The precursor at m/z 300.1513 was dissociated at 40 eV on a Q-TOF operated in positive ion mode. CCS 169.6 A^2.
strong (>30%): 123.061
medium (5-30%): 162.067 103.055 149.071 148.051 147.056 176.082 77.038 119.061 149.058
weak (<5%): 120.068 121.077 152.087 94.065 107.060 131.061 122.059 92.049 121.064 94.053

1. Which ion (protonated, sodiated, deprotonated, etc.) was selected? [M+H]+
2. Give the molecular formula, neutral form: C17H18FN3O
3. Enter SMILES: Cc1cc(F)ccc1CN(C)C(=O)c1cncnc1C1CC1
